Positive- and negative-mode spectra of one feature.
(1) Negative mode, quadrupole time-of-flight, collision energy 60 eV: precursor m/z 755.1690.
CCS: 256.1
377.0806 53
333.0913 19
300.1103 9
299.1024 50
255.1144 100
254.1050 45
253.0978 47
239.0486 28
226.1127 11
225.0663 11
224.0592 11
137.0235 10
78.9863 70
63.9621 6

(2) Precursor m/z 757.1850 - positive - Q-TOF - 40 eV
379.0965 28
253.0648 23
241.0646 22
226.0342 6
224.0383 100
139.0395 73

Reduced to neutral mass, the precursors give 378.0881 from 755.1690 as [2M-H]-, 378.0889 from 757.1850 as [2M+H]+.
Give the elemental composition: C17H18N2O6S. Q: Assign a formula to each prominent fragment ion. from the [2M-H]- precursor, 333.0913 C16H17N2O4S-; 255.1144 C15H15N2O2-; 239.0486 C10H11N2O3S-; 137.0235 C7H5O3-; 78.9863 CH3O2S-. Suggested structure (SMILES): Cc1oc(CNC(=O)c2ccc3c(c2)CCN3S(C)(=O)=O)cc1C(=O)O.
